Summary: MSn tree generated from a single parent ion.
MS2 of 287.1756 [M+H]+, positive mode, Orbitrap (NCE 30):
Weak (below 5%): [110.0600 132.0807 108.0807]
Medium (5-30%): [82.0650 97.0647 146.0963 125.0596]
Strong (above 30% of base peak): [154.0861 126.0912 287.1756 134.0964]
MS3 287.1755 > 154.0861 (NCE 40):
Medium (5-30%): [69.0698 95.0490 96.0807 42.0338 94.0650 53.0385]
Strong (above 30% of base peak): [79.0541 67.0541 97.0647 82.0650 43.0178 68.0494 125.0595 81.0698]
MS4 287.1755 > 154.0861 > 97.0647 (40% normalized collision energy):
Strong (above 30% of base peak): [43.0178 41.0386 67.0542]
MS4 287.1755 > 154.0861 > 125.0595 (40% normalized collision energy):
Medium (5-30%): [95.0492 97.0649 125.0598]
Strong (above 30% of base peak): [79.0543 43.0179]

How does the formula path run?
C17H23N2O2+ -(C9H11N)-> C8H12NO2+ -(C2H3NO)-> C6H9O+
C17H23N2O2+ -(C9H11N)-> C8H12NO2+ -(CH3N)-> C7H9O2+
1. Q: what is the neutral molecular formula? C17H22N2O2
2. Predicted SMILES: O=C(N1CCc2ccccc2C1)C12CNCC1CCOC2
